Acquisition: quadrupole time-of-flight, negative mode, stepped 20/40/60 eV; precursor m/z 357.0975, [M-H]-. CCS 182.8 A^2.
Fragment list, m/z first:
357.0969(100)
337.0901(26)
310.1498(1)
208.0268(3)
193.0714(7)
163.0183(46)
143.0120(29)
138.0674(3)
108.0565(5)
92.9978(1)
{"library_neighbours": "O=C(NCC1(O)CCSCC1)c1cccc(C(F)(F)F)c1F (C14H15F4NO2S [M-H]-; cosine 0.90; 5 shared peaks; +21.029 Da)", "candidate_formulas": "C15H14F4N4O2 (-1.4 ppm), C20H14N4O3 (-5.1 ppm), C7H19ClF4N8S (-8.5 ppm), C18H18F4OS (+9.3 ppm); 112 CHNOPSFCl formulas within 10 ppm", "formula": "C15H14F4N4O2", "rdbe": "9", "smiles": "FC(F)(F)c1cccc(C(=O)NCC2CCOC2c2ncn[nH]2)c1F"}
